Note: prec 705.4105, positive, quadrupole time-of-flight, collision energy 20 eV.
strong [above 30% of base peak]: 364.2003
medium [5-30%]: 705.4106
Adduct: [2M+Na]+
Formula: C20H27N3O2
Fragments: 364.2003 C20H27N3NaO2+
